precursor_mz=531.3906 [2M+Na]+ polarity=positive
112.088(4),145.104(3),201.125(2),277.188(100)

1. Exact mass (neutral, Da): 254.1994
2. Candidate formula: C14H26N2O2
3. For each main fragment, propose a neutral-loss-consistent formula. 277.188 C14H26N2NaO2+
4. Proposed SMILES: CCOC1CC(N(C)C(=O)N(C)C)C12CCCC2
5. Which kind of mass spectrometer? Bruker timsTOF Pro 2
6. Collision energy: stepped 20/40/60 eV
7. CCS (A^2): 223.0
